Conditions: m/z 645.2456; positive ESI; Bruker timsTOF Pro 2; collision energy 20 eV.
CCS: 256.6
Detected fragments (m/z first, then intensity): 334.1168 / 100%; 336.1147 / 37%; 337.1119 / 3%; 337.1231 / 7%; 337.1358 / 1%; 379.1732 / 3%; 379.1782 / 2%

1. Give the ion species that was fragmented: [2M+Na]+
2. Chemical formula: C16H22ClNO3
3. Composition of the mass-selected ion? C32H44Cl2N2NaO6+
